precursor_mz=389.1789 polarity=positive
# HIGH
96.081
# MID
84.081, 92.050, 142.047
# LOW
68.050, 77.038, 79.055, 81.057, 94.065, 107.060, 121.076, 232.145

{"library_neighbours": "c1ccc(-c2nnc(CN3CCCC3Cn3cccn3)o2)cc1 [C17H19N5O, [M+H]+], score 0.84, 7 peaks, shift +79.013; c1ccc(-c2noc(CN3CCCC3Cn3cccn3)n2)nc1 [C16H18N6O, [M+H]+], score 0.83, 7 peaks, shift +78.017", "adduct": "[M+H]+", "neutral_mass": "388.1711", "candidate_formulas": "C15H25F5N4S (-1.0 ppm), C20H22F2N4O2 (+1.4 ppm), C26H20N4 (+7.3 ppm); 100 CHNOPSFCl formulas within 10 ppm", "formula": "C20H22F2N4O2", "rdbe": "11", "smiles": "O=C(CN1CCCCC1C(=O)Nc1cc(F)cc(F)c1)NCc1cccnc1", "name": "N-(3,5-difluorophenyl)-1-({[(pyridin-3-yl)methyl]carbamoyl}methyl)piperidine-2-carboxamide", "instrument": "Bruker timsTOF Pro 2", "collision_energy": "60 eV", "ccs": "185.6"}
